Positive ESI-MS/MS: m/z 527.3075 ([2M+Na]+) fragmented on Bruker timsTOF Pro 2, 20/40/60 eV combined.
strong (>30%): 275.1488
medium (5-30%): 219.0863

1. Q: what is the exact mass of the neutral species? 252.1586
2. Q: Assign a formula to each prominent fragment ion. 275.1488 C12H20N4NaO2+; 219.0863 C8H12N4NaO2+
3. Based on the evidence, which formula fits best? C12H20N4O2
4. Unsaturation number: 5
5. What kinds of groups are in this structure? amide; methoxy; pyrrolidine
6. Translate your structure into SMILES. COC1CCN(C(=O)c2cn(C(C)(C)C)nn2)C1
